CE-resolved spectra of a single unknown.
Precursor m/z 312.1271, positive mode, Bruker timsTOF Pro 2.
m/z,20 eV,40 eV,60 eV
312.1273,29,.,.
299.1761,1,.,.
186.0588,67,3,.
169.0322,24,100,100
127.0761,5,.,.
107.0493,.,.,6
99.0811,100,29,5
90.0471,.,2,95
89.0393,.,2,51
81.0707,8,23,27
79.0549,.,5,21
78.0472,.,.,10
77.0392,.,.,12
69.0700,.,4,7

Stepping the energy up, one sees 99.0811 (C6H11O+) lose its lead to 169.0322 (C8H9O2S+).
adduct	[M+H]+
formula	C15H21NO4S
name	N-[(3-methanesulfonylphenyl)methyl]-4-methyloxane-4-carboxamide
smiles	CC1(C(=O)NCc2cccc(S(C)(=O)=O)c2)CCOCC1
